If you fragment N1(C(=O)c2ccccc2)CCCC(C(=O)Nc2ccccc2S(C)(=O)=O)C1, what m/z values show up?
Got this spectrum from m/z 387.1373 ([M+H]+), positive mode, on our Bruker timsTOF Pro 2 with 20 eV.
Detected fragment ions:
intense [> 30 %]: 216.103 [C13H14NO2+]
moderate [5–30 %]: 105.034 [C7H5O+] 188.108 [C12H14NO+] 387.138 [C20H23N2O4S+]
